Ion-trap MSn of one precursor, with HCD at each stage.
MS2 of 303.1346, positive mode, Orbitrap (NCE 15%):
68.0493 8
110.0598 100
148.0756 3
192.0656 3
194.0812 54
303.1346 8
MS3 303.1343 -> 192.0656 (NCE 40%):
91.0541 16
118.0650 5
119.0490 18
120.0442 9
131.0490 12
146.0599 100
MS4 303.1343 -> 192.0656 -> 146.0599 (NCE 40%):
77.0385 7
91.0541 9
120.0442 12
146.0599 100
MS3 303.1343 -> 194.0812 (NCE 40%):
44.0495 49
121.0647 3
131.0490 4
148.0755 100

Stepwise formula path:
C16H19N2O4+ -(C6H9NO)-> C10H10NO3+ -(CH2O2)-> C9H8NO+
C16H19N2O4+ -(C6H7NO)-> C10H12NO3+
How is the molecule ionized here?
[M+H]+
Suggest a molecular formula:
C16H18N2O4
Structure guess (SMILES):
O1CCN(Cc2c(C)noc2C)C(C(=O)O)c2ccccc21
